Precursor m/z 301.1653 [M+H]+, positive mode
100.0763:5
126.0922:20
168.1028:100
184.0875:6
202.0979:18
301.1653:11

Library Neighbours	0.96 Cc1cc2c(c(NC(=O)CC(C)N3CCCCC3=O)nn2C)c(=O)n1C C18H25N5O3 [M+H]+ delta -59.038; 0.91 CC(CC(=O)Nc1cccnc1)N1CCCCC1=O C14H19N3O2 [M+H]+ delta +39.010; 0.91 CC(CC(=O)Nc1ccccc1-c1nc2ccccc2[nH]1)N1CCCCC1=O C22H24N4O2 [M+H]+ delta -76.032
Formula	C16H20N4O2
Fragments	202.0979 C11H12N3O+; 184.0875 C11H10N3+; 168.1028 C9H14NO2+; 126.0922 C7H12NO+; 100.0763 C5H10NO+
Rdbe	9
Groups	amide, lactam, benzene ring, imidazole
Smiles	CC(CC(=O)Nc1cccc2[nH]cnc12)N1CCCCC1=O
Instrument	Bruker timsTOF Pro 2
Collision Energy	20 eV
Ccs	168.3
